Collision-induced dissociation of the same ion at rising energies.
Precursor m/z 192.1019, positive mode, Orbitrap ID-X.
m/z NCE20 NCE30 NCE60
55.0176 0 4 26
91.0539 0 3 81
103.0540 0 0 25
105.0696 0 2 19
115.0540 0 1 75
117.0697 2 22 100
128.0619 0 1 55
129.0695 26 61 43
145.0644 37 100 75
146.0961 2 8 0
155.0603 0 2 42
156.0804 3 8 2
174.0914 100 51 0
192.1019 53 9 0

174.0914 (C11H12NO+) rules the low-energy spectrum, and 117.0697 (C9H9+) rules the high-energy one.
Adduct	[M+H]+
Formula	C11H13NO2
Smiles	O=C(O)C1CNCC1c1ccccc1
Name	(3S,4R)-4-phenylpyrrolidine-3-carboxylic acid
